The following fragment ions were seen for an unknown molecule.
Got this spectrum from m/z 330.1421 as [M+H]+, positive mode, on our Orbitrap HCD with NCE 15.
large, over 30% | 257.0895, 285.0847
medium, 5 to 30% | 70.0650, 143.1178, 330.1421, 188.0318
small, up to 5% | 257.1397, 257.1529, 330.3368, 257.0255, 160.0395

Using [M+H]+, the arithmetic 330.1421 - 1.0073 gives 329.1348 Da for M.
Mass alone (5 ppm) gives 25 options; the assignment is C15H18F3N3O2, error -0.9 ppm, RDBE 7.
Major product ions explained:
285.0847 C13H12F3N2O2+, loss of dimethylamine or ethylamine (C2H7N)
257.0895 C12H12F3N2O+, loss of C3H7NO
188.0318 C8H5F3NO+, loss of C7H14N2O
143.1178 C7H15N2O+, loss of C8H4F3NO
70.0650 C4H8N+, loss of C11H11F3N2O2; pyrrolinium (proline/pyrrolidine immonium)
Which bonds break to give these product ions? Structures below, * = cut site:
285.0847 *C(=O)C1CCCN1C(=O)Cc1cccc(C(F)(F)F)n1
257.0895 *C1CCCN1C(=O)Cc1cccc(C(F)(F)F)n1
188.0318 *C(=O)Cc1cccc(C(F)(F)F)n1
143.1178 *N1CCCC1C(=O)N(C)C
Our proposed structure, CN(C)C(=O)C1CCCN1C(=O)Cc1cccc(C(F)(F)F)n1, matches the formula C15H18F3N3O2.
